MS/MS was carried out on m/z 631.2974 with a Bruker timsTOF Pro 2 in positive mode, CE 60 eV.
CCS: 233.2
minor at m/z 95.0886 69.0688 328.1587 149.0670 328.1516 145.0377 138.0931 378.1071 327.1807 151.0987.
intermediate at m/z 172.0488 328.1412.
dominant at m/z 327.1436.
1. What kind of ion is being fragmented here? [2M+Na]+
2. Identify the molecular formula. C15H20N4O3
3. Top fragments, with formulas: 327.1436 C15H20N4NaO3+, 172.0488 C7H7N3NaO+
4. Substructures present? amide; pyrazole
5. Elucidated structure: CC1(C)CCC(CNC(=O)c2cc(Cn3cccn3)on2)O1
